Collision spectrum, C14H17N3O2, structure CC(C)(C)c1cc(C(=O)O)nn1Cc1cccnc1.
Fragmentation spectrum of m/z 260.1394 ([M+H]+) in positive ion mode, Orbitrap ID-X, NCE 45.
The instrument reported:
**Large [above 30% of base peak]** 80.0492 [C5H6N+],92.0492 [C6H6N+],93.0571 [C6H7N+],260.1390 [C14H18N3O2+],160.0867 [C9H10N3+]
**Medium [5-30%]** 200.1181 [C12H14N3+],133.0758 [C8H9N2+],201.1259 [C12H15N3+],137.1072 [C8H13N2+],57.0697 [C4H9+],216.1495 [C13H18N3+],181.0970 [C9H13N2O2+]
